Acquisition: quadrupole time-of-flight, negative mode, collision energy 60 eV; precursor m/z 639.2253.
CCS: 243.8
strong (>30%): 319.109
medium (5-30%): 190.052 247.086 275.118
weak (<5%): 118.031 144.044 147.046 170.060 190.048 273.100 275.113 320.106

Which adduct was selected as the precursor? [2M-H]-
Molecule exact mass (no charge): 320.1161
Anyone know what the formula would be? C19H16N2O3
Main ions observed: 319.109 C19H15N2O3-; 275.118 C18H15N2O-; 247.086 C16H11N2O-; 190.052 C10H8NO3-
Substructure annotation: carboxylic acid, amide, benzene ring, pyridine
Name: 3-[4-(quinoline-6-amido)phenyl]propanoic acid
Translate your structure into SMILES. O=C(O)CCc1ccc(NC(=O)c2ccc3ncccc3c2)cc1
